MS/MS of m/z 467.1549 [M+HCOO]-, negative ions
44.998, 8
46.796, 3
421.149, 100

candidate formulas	C20H21F3N4O3 (+0.3 ppm), C13H27ClF3N6O2P (-1.6 ppm), C18H32ClN2O3PS (+1.7 ppm), C25H27ClN2S (-3.9 ppm); 94 CHNOPSFCl formulas within 5 ppm
formula	C20H21F3N4O3
groups	amide; benzene ring; morpholine; pyrazole; trifluoromethyl
smiles	N(C(=O)Cn1nc(C(=O)N2CCOCC2)cc1C1CC1)c1cccc(C(F)(F)F)c1
instrument	Orbitrap ID-X
collision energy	20% (normalized)
